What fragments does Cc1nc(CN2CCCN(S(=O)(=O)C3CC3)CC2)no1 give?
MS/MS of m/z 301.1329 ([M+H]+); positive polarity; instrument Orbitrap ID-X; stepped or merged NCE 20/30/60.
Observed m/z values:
- 44.0495 | 4.1 C2H6N+
- 56.0494 | 4.0 C3H6N+
- 57.0572 | 3.8 C3H7N+
- 58.0651 | 5.6 C3H8N+
- 70.0650 | 4.2 C4H8N+
- 82.0650 | 11.4 C5H8N+
- 97.0759 | 3.3 C5H9N2+
- 111.0916 | 11.3 C6H11N2+
- 112.0993 | 19.5 C6H12N2+
- 174.0583 | 6.4 C7H12NO2S+
- 217.1005 | 100.0 C9H17N2O2S+
- 301.1331 | 8.8 C12H21N4O3S+
